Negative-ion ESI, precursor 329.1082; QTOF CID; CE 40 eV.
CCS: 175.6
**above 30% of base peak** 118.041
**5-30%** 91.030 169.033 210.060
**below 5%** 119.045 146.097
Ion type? [M-H]-
Which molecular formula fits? C16H18N4O2S
Translate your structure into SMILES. Cc1ccc(S(=O)(=O)NC(C)c2nnc3ccccn23)cc1C
